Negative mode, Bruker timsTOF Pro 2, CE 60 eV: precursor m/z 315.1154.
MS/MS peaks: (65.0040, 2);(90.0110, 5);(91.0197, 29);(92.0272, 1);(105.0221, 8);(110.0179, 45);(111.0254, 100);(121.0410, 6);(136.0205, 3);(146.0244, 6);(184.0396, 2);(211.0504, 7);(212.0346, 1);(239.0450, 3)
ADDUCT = [M-H]-
FRAGMENTS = 211.0504 C12H7N2O2-; 146.0244 C8H4NO2-; 111.0254 C6H4FO-; 110.0179 C6H3FO-; 105.0221 C6H3NO-
FORMULA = C17H17FN2O3
RDBE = 10
SMILES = O=C(NCc1ccnc(OCC2CC2)c1)c1ccc(O)cc1F
